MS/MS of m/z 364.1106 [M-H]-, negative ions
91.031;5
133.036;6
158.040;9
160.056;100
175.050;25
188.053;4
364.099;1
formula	C20H16FN3O3
groups	amide, benzene ring, pyridine, aryl fluoride
smiles	CC(=O)Nc1ccc(NC(=O)c2ccc(=O)n(-c3cccc(F)c3)c2)cc1
instrument	Bruker timsTOF Pro 2
collision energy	40 eV
ccs	213.0
